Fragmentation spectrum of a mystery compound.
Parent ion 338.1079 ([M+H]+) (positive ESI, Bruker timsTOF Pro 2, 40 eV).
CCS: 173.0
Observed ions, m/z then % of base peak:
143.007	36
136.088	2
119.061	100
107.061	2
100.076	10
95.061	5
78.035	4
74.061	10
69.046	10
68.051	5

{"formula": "C16H17ClFN3O2", "smiles": "COC1CC(c2ncc[nH]2)N(C(=O)Cc2c(F)cccc2Cl)C1"}
